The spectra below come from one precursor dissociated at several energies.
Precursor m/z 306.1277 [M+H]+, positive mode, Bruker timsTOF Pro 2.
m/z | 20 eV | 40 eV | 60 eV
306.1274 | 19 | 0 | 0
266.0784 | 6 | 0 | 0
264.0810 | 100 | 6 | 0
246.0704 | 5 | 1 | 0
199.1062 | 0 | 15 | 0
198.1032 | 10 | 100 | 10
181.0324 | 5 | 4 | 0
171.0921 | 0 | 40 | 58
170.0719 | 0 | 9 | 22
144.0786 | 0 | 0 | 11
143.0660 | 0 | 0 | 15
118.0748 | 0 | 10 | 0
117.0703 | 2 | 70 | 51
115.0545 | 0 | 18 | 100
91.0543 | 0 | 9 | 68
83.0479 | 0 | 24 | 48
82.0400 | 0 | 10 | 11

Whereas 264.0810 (C12H14N3O2S+) is the most intense fragment under gentle conditions, 115.0545 (C9H7+) prevails under harsh ones.
1. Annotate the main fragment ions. 264.0810 C12H14N3O2S+; 117.0703 C9H9+; 115.0545 C9H7+; 91.0543 C7H7+; 82.0400 C3H4N3+
2. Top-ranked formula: C15H19N3O2S
3. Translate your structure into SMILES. CC(C)n1nccc1NS(=O)(=O)c1ccc2c(c1)CCC2
